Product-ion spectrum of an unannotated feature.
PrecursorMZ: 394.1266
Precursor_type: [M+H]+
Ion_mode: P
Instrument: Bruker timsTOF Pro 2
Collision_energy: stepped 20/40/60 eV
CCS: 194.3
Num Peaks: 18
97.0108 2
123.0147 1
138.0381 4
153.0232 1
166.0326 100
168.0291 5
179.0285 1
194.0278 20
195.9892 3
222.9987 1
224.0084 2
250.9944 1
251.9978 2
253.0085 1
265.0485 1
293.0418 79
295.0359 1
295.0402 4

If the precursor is [M+H]+, then M = 394.1266 - 1.0073 = 393.1193 Da.
Of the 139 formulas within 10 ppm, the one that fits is C18H23N3O3S2 (+3.2 ppm, RDBE 9).
Fragment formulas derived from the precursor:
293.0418 C13H13N2O2S2+, loss of C5H11NO
138.0381 C7H8NS+, loss of C11H16N2O3S
Bond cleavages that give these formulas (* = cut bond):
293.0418 *C(=O)CSc1nc2sc(C)c(C)c2c(=O)n1CC=C
Solution: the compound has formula C18H23N3O3S2 and SMILES C=CCn1c(SCC(=O)N2CCOC(C)C2)nc2sc(C)c(C)c2c1=O.
